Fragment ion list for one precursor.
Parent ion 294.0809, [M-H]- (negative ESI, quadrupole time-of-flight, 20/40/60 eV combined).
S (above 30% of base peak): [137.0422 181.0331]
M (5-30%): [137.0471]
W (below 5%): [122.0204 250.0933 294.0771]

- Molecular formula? C14H17NO4S
- Which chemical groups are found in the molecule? carboxylic acid; amide; thioether; benzene ring; morpholine
- Please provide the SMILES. CSCc1ccc(C(=O)N2CCOCC2C(=O)O)cc1
